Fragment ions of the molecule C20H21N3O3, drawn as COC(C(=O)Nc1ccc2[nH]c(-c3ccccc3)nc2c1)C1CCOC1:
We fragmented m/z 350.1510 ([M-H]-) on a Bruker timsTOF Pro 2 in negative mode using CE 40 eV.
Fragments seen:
207.0804; 100.0% / 218.0728; 10.6% / 234.0675; 9.7% / 247.0748; 5.3% / 264.0784; 23.0% /
288.1141; 3.9% / 318.1250; 2.3% / 350.1520; 93.6%
CCS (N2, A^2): 191.4
